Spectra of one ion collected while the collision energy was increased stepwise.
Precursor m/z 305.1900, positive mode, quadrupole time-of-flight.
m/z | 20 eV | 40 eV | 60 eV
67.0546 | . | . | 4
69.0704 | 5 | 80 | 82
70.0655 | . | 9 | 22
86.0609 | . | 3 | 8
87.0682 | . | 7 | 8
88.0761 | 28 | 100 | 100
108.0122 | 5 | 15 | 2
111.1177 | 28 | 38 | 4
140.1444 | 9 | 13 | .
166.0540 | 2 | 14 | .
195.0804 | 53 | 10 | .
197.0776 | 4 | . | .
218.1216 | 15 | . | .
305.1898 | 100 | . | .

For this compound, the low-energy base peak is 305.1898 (C14H29N2O3S+) and the high-energy base peak is 88.0761 (C4H10NO+).
What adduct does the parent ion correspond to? [M+H]+. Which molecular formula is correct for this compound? C14H28N2O3S. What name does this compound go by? 2,3-dimethyl-N-[2-(morpholine-4-sulfonyl)ethyl]cyclohexan-1-amine. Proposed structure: S(=O)(=O)(CCNC1CCCC(C)C1C)N1CCOCC1.
